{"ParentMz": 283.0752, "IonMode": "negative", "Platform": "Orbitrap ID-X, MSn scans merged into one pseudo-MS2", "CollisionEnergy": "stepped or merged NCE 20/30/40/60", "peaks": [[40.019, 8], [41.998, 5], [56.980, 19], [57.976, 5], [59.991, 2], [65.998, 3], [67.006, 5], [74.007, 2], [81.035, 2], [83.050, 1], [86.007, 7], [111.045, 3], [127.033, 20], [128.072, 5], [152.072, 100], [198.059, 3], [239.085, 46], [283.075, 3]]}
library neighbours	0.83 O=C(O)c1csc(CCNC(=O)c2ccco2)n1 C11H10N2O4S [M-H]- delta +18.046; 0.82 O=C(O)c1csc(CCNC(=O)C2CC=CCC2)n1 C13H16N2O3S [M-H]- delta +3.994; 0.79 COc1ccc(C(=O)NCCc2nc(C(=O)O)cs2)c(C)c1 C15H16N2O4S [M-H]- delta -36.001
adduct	[M-H]-
neutral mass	284.0831
candidate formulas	C15H12F4O (+0.2 ppm), C10H18F2N2OS2 (-1.4 ppm), C12H16N2O4S (-2.1 ppm), C12H13F5O2 (-3.9 ppm); 20 CHNOPSFCl formulas within 5 ppm
formula	C12H16N2O4S
neutral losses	CO2 (carbon dioxide) to 239.085
diagnostic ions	41.998 = cyanate
smiles	O=C(O)c1csc(CCNC(=O)C2CCCCO2)n1
